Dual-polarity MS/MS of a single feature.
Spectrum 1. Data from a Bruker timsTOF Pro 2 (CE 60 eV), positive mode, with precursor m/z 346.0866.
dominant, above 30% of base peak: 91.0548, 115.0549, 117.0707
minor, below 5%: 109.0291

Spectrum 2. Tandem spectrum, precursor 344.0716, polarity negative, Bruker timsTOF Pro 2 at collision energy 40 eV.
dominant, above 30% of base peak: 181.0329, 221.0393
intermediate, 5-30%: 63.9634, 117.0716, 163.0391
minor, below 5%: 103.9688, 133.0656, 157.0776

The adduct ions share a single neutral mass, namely 345.0793 from 346.0866 as [M+H]+; 345.0789 from 344.0716 as [M-H]-.
{"formula": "C16H15N3O4S", "fragments": "from the [M+H]+ precursor, 117.0707 C9H9+; 115.0549 C9H7+; 91.0548 C7H7+", "smiles": "Cc1occc1-c1nnc(NS(=O)(=O)c2ccc3c(c2)CCC3)o1"}
